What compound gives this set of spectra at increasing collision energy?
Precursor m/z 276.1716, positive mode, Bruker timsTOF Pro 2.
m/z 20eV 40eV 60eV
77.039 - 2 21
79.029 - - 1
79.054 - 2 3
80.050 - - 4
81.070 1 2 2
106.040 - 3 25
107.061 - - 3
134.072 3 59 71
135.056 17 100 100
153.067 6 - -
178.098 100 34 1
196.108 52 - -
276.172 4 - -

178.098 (C9H12N3O+) dominates at low energy and 135.056 (C7H7N2O+) at high energy.
In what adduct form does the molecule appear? [M+H]+. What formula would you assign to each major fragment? 196.108 C9H14N3O2+, 178.098 C9H12N3O+, 135.056 C7H7N2O+, 134.072 C7H8N3+, 106.040 C5H4N3+, 77.039 C6H5+. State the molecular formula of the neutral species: C15H21N3O2. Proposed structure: O=C(c1n[nH]c2c1CCC2)N1CCOCC12CCCC2.
